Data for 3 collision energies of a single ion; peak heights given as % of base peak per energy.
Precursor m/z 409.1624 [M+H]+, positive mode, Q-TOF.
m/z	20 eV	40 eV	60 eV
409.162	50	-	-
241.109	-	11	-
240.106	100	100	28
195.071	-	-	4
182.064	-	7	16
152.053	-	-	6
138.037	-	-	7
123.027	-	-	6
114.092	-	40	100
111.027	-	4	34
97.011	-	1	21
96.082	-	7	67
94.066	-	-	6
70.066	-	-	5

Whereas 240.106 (C12H18NO2S+) is the most intense fragment under gentle conditions, 114.092 (C6H12NO+) prevails under harsh ones.
What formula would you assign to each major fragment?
240.106 C12H18NO2S+; 182.064 C9H12NOS+; 114.092 C6H12NO+; 111.027 C6H7S+; 97.011 C5H5S+; 96.082 C6H10N+
What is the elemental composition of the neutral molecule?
C20H28N2O3S2
Structure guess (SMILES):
OC(CCN1CCOC(c2ccsc2)C1)CN1CCOC(c2ccsc2)C1
Name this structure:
1,4-bis[2-(thiophen-3-yl)morpholin-4-yl]butan-2-ol
